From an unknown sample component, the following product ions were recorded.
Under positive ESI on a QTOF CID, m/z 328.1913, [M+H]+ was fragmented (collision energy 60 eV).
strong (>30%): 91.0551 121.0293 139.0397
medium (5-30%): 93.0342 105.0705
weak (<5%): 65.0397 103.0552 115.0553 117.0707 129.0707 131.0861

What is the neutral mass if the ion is [M+H]+? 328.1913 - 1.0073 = 327.1840 Da.
Got 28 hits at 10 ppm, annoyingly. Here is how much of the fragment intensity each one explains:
C17H26FNO4 -1.7 ppm, 98%
C20H25NO3 +1.8 ppm, 100%
C15H26ClN5O +4.4 ppm, 98%
C14H26N5O2P +4.9 ppm, 100%
C17H29NO3S -8.5 ppm, 98%
Coverage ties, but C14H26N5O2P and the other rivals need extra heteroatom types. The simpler C20H25NO3 is right (+1.8 ppm; RDBE 9).
Interpreting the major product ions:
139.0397 C7H7O3+, loss of C13H19N
121.0293 C7H5O2+, loss of C13H21NO
105.0705 C8H9+, loss of C12H17NO3
93.0342 C6H5O+, loss of C14H21NO2
91.0551 C7H7+, loss of C13H19NO3; benzyl/tropylium
Pieces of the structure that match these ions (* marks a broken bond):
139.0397 *C(=O)c1cc(CO)c(C)o1
121.0293 *Cc1cc(C(*)=O)oc1C
105.0705 *CC(*)c1ccccc1
93.0342 *Cc1cc(*)oc1C
Verdict: c1c(C(=O)N2CCC(C)(C)C(c3ccccc3)C2)oc(C)c1CO (formula C20H25NO3).
